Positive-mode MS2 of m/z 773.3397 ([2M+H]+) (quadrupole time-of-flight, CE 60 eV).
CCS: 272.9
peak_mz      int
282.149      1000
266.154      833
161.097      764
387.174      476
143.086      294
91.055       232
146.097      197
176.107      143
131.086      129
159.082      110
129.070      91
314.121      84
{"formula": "C21H26N2O3S", "fragments": "266.154 C18H20NO+; 161.097 C11H13O+; 146.097 C10H12N+; 143.086 C11H11+; 91.055 C7H7+", "rdbe": "10", "smiles": "CC(C)Cc1ccccc1C(=O)NCc1ccc(S(=O)(=O)NC2CC2)cc1"}
